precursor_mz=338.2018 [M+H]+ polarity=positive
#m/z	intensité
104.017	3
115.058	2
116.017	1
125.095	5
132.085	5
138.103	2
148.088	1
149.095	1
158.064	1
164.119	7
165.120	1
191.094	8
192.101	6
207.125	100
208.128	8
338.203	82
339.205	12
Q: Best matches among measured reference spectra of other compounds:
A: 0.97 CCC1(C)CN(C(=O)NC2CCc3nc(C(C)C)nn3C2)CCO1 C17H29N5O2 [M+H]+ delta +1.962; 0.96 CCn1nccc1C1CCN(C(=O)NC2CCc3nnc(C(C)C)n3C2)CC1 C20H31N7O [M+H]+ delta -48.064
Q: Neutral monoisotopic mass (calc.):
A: 337.1936
Q: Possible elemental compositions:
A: C17H33Cl2NO (+1.8 ppm), C16H27N5OS (+2.6 ppm), C13H31N5OS2 (-7.4 ppm); 23 CHNOPSFCl formulas within 10 ppm
Q: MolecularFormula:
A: C16H27N5OS
Q: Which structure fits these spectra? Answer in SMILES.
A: CC(C)c1nc2n(n1)CC(NC(=O)N1CCSCCC1C)CC2
Q: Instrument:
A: Bruker timsTOF Pro 2
Q: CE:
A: stepped 20/40/60 eV
Q: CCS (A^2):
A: 183.0
